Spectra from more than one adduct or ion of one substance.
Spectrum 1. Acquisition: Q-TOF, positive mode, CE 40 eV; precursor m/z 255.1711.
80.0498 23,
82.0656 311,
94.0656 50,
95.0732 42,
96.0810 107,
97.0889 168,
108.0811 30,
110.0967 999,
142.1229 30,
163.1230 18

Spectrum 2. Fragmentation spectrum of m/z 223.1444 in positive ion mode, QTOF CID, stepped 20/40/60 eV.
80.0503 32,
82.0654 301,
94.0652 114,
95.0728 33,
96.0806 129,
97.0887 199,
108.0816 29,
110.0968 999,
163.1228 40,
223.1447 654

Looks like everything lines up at 254.1638 from 255.1711 as [M+H]+, 254.1633 from 223.1444 as [M+H-CH3OH]+ neutral.
Formula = C13H22N2O3
Fragments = from the [M+H]+ precursor, 110.0967 C7H12N+, 97.0889 C6H11N+, 96.0810 C6H10N+, 94.0656 C6H8N+, 82.0656 C5H8N+
Smiles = COCc1cc(CN2CCCC(C)(OC)C2)no1
Name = 3-methoxy-1-{[5-(methoxymethyl)-1,2-oxazol-3-yl]methyl}-3-methylpiperidine
